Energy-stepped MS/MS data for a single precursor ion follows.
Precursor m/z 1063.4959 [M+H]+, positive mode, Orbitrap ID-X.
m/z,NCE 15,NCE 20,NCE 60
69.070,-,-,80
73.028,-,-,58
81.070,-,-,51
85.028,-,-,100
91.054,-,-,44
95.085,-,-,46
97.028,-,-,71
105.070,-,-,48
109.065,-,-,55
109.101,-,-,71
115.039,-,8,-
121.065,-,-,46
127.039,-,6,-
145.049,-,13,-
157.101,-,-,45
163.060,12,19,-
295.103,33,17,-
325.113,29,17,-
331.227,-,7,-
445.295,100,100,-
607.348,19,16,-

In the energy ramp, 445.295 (C27H41O5+) starts as the base peak and 85.028 (C4H5O2+) ends as it.
FRAGMENTS: 607.348 C33H51O10+, 445.295 C27H41O5+, 325.113 C12H21O10+, 163.060 C6H11O5+, 145.049 C6H9O4+, 121.065 C8H9O+, 109.101 C8H13+, 105.070 C8H9+
FORMULA: C50H78O24
CLASS: Steroidal glycosides
NP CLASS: Terpenoids / Steroids
SMILES: CC1CCC2(OC1)OC1CC3C4CCC5CC(OC6OC(CO)C(OC7OC(CO)C(O)C(OC8OCC(O)C(O)C8O)C7OC7OC(CO)C(O)C(O)C7O)C(O)C6O)C(O)CC5(C)C4=CC(=O)C3(C)C1C2C
REPORTED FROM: Hosta sieboldii, Hosta longipes
